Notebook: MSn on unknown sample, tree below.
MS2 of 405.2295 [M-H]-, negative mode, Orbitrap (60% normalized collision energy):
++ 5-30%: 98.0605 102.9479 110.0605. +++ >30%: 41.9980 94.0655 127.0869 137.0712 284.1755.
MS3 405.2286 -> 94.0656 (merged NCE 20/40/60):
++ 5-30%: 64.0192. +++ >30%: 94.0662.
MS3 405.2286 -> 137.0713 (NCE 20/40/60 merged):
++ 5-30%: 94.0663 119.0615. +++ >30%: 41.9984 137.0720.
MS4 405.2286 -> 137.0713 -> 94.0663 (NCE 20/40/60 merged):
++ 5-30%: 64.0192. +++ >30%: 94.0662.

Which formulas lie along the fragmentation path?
C24H29N4O2- -(C18H21N3O2)-> C6H8N-
C24H29N4O2- -(C17H20N2O)-> C7H9N2O- -(CHNO)-> C6H8N-
{"formula": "C24H30N4O2", "smiles": "Cc1ccc2[nH]cc(CCNC(=O)C3CCCN(C(=O)c4[nH]c(C)cc4C)C3)c2c1", "name": "1-(3,5-DIMETHYL-1H-PYRROLE-2-CARBONYL)-N-[2-(5-METHYL-1H-INDOL-3-YL)ETHYL]PIPERIDINE-3-CARBOXAMIDE"}
